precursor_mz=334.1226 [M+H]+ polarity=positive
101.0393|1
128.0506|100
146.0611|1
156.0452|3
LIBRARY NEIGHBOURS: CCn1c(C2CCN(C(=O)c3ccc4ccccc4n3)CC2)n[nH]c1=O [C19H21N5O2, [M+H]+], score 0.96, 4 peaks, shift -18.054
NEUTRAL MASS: 333.1147
CANDIDATE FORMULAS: C16H19N3O3S (+1.8 ppm), C14H16FN7S (-5.6 ppm), C13H23N3O3S2 (-8.3 ppm); 68 CHNOPSFCl formulas within 10 ppm
FORMULA: C16H19N3O3S
FRAGMENTS: 128.0506 C9H6N+
NAME: 1-[4-(ethanesulfonyl)piperazine-1-carbonyl]isoquinoline
SMILES: CCS(=O)(=O)N1CCN(C(=O)c2nccc3ccccc23)CC1
INSTRUMENT: Bruker timsTOF Pro 2
COLLISION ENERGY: 40 eV
CCS: 169.1
